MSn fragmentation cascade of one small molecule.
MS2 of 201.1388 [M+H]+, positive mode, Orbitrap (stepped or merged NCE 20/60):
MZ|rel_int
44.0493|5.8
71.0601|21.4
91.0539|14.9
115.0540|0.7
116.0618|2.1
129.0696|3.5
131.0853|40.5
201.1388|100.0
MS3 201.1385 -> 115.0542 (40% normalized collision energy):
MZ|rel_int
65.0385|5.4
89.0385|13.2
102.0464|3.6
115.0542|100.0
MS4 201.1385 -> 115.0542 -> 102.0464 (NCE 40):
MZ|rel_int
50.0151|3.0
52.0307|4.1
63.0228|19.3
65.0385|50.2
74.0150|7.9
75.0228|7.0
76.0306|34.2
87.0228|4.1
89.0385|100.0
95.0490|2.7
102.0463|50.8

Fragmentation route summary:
C13H17N2+ -(C4H10N2)-> C9H7+ -(CH)-> C8H6+
Question: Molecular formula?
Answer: C13H16N2
Question: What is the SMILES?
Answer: c1ccc2c(c1)CCCC2C1=NCCN1
Question: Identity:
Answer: Lopac-T-4264
